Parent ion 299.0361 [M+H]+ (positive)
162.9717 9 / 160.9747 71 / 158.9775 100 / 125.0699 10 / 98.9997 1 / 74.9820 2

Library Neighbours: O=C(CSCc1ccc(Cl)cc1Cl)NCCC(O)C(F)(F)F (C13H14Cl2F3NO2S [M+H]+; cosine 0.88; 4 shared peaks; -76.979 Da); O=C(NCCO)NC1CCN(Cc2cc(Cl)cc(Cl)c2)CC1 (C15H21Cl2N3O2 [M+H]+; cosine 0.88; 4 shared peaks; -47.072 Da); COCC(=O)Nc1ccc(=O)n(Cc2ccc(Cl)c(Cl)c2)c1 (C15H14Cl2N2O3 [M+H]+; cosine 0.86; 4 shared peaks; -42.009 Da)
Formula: C13H12Cl2N2O2
Rdbe: 8
Smiles: O=C1CN(C2CC2)C(=O)N1Cc1ccc(Cl)cc1Cl
Instrument: Bruker timsTOF Pro 2
Collision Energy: 40 eV
Ccs: 160.5
